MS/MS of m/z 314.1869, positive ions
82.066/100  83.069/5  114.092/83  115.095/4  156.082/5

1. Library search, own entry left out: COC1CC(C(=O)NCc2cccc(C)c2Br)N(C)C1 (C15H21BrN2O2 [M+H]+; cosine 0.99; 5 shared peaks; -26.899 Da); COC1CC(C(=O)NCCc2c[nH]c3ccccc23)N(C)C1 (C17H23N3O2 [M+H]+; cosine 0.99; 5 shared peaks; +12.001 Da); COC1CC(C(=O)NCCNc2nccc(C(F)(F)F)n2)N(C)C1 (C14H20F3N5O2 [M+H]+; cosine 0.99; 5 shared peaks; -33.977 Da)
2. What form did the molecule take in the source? [M+H]+
3. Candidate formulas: C18H23N3O2 (+1.9 ppm), C8H21F2N9O2 (+3.2 ppm), C11H28N3O5P (+9.5 ppm); 26 CHNOPSFCl formulas within 10 ppm
4. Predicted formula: C18H23N3O2
5. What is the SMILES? COC1CC(C(=O)NCCc2cnc3ccccc3c2)N(C)C1
6. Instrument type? Bruker timsTOF Pro 2
7. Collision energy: 40 eV
8. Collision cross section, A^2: 170.4
